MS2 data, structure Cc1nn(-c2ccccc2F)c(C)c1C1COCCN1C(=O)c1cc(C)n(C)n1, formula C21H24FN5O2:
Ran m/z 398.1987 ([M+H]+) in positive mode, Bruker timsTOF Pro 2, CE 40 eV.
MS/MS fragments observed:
122.072 20
123.056 100
136.056 3
166.098 31
191.098 2 C11H12FN2+
208.109 4 C10H14N3O2+
233.109 16 C13H14FN2O+
